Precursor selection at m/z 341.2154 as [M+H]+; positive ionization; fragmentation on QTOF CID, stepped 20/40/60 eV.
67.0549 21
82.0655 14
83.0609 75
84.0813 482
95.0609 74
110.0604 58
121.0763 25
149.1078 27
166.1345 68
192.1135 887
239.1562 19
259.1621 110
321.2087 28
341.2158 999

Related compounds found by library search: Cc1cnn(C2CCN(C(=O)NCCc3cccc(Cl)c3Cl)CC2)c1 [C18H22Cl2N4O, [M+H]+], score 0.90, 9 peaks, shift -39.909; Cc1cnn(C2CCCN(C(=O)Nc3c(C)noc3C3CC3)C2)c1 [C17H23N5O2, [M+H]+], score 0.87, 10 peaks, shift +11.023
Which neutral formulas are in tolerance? C17H26F2N4O (+1.9 ppm), C16H28N4O4 (-8.6 ppm), C19H29FO4 (+9.2 ppm); 27 CHNOPSFCl formulas within 10 ppm
Provide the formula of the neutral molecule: C17H26F2N4O
What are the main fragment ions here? 259.1621 C13H21F2N2O+; 192.1135 C10H14N3O+; 110.0604 C6H8NO+; 95.0609 C5H7N2+; 84.0813 C5H10N+; 83.0609 C4H7N2+
Neutral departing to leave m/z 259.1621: C4H6N2
Substructure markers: 84.0813 = tetrahydropyridinium (piperidine type)
How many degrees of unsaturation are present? 6
Annotated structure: Cc1cnn(C2CCCN(C(=O)NCC3CCC(F)(F)CC3)C2)c1
Name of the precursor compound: N-[(4,4-difluorocyclohexyl)methyl]-3-(4-methyl-1H-pyrazol-1-yl)piperidine-1-carboxamide
